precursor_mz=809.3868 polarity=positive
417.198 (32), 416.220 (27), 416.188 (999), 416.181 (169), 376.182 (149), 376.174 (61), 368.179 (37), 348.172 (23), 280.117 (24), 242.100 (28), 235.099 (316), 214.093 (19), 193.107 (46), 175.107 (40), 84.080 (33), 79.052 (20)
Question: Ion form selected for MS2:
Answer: [2M+Na]+
Question: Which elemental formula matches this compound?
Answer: C19H25F2N5O2
Question: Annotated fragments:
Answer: 84.080 C5H10N+
Question: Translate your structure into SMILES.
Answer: FC(F)Oc1ccccc1C(CC)NC(=O)c1nnn(C2CCNCC2)c1C
Question: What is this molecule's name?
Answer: N-{1-[2-(difluoromethoxy)phenyl]propyl}-5-methyl-1-(piperidin-4-yl)-1H-1,2,3-triazole-4-carboxamide
Question: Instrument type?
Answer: Bruker timsTOF Pro 2
Question: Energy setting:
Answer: 60 eV
Question: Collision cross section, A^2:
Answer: 286.2
